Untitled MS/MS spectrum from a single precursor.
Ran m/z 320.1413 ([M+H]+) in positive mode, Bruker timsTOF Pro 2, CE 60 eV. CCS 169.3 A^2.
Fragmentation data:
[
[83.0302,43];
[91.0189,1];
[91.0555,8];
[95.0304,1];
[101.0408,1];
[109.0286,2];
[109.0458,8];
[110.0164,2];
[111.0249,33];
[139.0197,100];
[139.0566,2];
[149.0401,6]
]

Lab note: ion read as [M+H]+, so M = 320.1413 - 1.0073 = 319.1340 Da.
Formula: C16H18FN3O3, +2.5 ppm, RDBE 9 (one of 44 candidates at 10 ppm).
Identify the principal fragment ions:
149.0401 C9H6FO+, loss of C7H13N3O2
139.0197 C7H4FO2+, loss of C9H15N3O
111.0249 C6H4FO+, loss of C10H15N3O2
109.0458 C7H6F+, loss of C9H13N3O3; fluorobenzyl
83.0302 C5H4F+, loss of C11H15N3O3
Product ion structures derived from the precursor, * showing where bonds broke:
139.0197 *Oc1c(F)cccc1C(*)=O
111.0249 *Oc1c(*)cccc1F
Pretty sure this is CCOc1c(F)cccc1C(=O)N1CCC(c2nc(C)no2)C1 - formula checks out as C16H18FN3O3.
